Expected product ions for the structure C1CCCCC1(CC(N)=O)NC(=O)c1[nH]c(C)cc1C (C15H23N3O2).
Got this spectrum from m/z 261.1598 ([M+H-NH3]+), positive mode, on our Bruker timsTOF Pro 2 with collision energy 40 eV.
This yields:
140.107 0.04 <C8H14NO+> | 123.081 0.22 <C8H11O+> | 122.060 1.00 <C7H8NO+> | 98.096 0.48 <C6H12N+> | 95.085 0.13 <C7H11+> | 94.065 0.13 <C6H8N+> | 81.070 0.04 <C6H9+> | 81.033 0.04 <C5H5O+> | 79.054 0.04 <C6H7+> | 77.038 0.02 <C6H5+> | 67.054 0.05 <C5H7+>.
